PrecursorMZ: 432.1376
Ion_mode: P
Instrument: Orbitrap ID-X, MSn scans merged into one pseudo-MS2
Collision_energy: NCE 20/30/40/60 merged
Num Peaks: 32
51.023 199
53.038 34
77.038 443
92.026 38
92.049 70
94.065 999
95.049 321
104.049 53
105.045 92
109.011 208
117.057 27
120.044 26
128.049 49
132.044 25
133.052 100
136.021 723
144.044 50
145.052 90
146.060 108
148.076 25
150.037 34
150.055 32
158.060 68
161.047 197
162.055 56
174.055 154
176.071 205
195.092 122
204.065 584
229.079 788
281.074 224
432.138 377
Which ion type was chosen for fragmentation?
[M+H]+
What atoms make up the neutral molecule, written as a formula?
C24H21N3O3S
Putative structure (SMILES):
COc1ccccc1NC(=O)CC1SC(=Nc2ccccc2)N(c2ccccc2)C1=O
